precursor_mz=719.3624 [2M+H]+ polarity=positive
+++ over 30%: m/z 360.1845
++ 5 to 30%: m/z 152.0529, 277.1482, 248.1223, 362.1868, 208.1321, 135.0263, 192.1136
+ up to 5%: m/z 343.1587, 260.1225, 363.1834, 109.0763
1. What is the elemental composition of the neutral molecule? C18H25N5OS
2. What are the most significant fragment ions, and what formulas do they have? 360.1845 C18H26N5OS+, 343.1587 C18H23N4OS+, 277.1482 C14H21N4S+, 248.1223 C13H18N3S+, 192.1136 C10H14N3O+, 152.0529 C8H10NS+, 135.0263 C8H7S+
3. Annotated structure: CCn1cc(C2NC(=O)CCC2NCc2cnc(C3CCC3)s2)cn1
4. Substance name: (5R,6S)-5-{[(2-cyclobutyl-1,3-thiazol-5-yl)methyl]amino}-6-(1-ethyl-1H-pyrazol-4-yl)piperidin-2-one
5. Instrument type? Bruker timsTOF Pro 2
6. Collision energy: 20/40/60 eV combined
7. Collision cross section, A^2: 260.2
